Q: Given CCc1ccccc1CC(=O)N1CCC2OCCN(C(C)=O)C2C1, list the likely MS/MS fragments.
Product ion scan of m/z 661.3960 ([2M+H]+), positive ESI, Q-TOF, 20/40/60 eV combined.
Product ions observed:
# big peaks
331.203 [C19H27N2O3+] / 185.130 [C9H17N2O2+]
# small peaks
289.191 [C17H25N2O2+] / 82.067 [C5H8N+]
